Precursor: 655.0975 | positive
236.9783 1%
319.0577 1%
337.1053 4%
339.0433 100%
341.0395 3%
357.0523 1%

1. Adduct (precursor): [2M+Na]+
2. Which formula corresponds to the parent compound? C14H17ClO4S
3. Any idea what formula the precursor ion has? C28H34Cl2NaO8S2+
4. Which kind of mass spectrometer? Bruker timsTOF Pro 2
5. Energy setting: 20/40/60 eV combined
6. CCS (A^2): 250.0
